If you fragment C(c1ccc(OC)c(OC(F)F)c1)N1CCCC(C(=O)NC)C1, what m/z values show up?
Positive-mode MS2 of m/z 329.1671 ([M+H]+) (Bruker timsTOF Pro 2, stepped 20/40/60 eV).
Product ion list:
329.1688:318[C16H23F2N2O3+] 187.0574:999[C9H9F2O2+] 137.0606:303 125.0405:60 122.0372:64 94.0421:29
